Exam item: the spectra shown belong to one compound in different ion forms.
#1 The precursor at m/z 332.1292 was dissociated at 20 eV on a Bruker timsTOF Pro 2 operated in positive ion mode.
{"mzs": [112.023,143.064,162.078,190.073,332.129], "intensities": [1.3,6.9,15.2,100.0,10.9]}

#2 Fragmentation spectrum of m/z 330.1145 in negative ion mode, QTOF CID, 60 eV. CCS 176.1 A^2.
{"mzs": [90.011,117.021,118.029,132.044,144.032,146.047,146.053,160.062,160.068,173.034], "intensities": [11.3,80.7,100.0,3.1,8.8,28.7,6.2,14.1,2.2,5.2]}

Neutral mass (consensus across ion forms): 331.1219 from 332.1292 as [M+H]+, 331.1218 from 330.1145 as [M-H]-
Question: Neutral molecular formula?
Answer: C14H17N7OS
Question: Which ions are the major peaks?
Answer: from the [M-H]- precursor, 173.034 C7H3N5O-; 160.062 C7H6N5-; 146.047 C6H4N5-; 144.032 C6H2N5-; 117.021 C5HN4-
Question: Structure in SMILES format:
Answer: Cc1nc(CN(C)C(=O)CN(C)c2ncnc3nc[nH]c23)cs1
